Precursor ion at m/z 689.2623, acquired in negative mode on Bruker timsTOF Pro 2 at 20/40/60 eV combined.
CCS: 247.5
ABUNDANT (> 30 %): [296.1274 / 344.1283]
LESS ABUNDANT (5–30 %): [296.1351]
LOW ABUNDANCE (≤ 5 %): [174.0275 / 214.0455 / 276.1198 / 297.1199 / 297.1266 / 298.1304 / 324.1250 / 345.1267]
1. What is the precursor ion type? [2M-H]-
2. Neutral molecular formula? C17H19F4NO2
3. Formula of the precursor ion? C34H37F8N2O4-
4. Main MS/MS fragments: 344.1283 C17H18F4NO2-
5. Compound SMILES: O=C(O)C1CC2CCCCC2N1Cc1cc(C(F)(F)F)ccc1F
